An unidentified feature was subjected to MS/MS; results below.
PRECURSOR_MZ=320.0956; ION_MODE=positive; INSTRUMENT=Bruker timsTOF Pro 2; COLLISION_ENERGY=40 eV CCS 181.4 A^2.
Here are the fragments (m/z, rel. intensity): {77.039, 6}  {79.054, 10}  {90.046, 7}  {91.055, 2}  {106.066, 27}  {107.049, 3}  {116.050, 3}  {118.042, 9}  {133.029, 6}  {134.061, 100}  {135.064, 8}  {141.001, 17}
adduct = [M+H]+
formula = C16H17NO4S
smiles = c1(OCC)ccc(S(=O)(=O)Cc2cccc(C(N)=O)c2)cc1
name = 3-[(4-ethoxybenzenesulfonyl)methyl]benzamide
